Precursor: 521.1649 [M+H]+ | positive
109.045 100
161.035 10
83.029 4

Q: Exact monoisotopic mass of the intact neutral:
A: 520.1581
Q: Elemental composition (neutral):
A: C27H25FN4O4S
Q: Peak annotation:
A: 109.045 C7H6F+
Q: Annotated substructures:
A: ester; thioether; benzene ring; pyrimidine; aryl fluoride
Q: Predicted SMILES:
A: CCOC(=O)c1ccc(-n2cc(Cc3cnc(OCC)nc3)c(=O)nc2SCc2ccc(F)cc2)cc1
Q: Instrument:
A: Orbitrap ID-X
Q: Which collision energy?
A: NCE 60
